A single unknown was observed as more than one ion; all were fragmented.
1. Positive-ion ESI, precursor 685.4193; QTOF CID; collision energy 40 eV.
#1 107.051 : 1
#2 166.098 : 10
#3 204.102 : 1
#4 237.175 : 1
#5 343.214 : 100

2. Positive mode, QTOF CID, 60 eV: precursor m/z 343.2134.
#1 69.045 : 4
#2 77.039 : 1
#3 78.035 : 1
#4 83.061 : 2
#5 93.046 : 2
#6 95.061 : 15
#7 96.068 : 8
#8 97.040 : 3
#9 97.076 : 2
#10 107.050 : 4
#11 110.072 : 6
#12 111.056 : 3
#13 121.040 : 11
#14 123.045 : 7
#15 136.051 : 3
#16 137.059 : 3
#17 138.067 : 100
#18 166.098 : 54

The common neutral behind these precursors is 342.2060 from 685.4193 as [2M+H]+; 342.2061 from 343.2134 as [M+H]+.
formula: C19H26N4O2
fragments: from the [2M+H]+ precursor, 343.214 C19H27N4O2+; 166.098 C8H12N3O+
smiles: c12ccccc1OC(C)(C)CN(C(=O)Nc1c(C)nn(CC)c1C)C2
